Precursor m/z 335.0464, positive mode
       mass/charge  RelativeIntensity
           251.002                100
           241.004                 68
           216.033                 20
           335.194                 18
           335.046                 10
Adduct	[M+H]+
Candidate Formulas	C12H15ClN2O5S (+0.3 ppm), C15H12Cl2N4O (+0.9 ppm), C19H11O4P (-1.1 ppm), C13H16ClFN2OS2 (+4.4 ppm), C14H16Cl2O5 (+4.9 ppm); 57 CHNOPSFCl formulas within 5 ppm
Formula	C15H12Cl2N4O
Precursor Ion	C15H13Cl2N4O+
Groups	benzene ring, furan, aryl chloride
Smiles	Clc1ccc(C2CC(c3ccco3)n3ncnc3N2)cc1Cl
Name	5-(3,4-dichlorophenyl)-7-(2-furyl)-4,5,6,7-tetrahydro[1,2,4]triazolo[1,5-a]pyrimidine
Instrument	Orbitrap ID-X
Collision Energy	NCE 30%
